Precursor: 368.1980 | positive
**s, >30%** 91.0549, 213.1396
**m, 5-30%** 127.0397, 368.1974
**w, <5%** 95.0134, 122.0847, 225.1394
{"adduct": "[M+H]+", "candidate_formulas": "C21H25N3O3 (+3.1 ppm), C19H22FN7 (-3.7 ppm), C11H23F2N9O3 (+4.2 ppm), C11H29N9OS2 (-8.0 ppm); 47 CHNOPSFCl formulas within 10 ppm", "formula": "C21H25N3O3", "groups": "ester; amide; methoxy; benzene ring; imidazole", "smiles": "COC(=O)C1(C(=O)N2CC(C)(C)C2c2nccn2Cc2ccccc2)CC1", "instrument": "Bruker timsTOF Pro 2", "collision_energy": "20/40/60 eV combined", "ccs": "186.6"}
